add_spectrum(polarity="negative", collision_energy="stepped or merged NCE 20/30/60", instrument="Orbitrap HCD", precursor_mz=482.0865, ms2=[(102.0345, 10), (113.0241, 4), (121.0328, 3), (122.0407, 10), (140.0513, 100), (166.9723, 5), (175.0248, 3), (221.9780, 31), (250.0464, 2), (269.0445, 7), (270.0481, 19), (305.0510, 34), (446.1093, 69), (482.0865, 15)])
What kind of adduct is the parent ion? [M+Cl]-
Which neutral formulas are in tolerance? C22H25NO5S2 (-0.7 ppm), C21H12F3N9 (+0.7 ppm), C20H25ClF2NO4P (-1.5 ppm), C22H23ClFN3O2S (-2.8 ppm); 137 CHNOPSFCl formulas within 5 ppm
Write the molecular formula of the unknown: C22H23ClFN3O2S
Which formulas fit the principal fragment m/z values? 446.1093 C22H22ClFN3O2S-, 140.0513 C7H7FNO-, 122.0407 C7H5FN-
Functional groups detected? alcohol, urea, benzene ring, thiazole, aryl fluoride, aryl chloride
What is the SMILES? CC(C)(C)c1nc(-c2cccc(Cl)c2)c(CNC(=O)Nc2ccc(CO)c(F)c2)s1
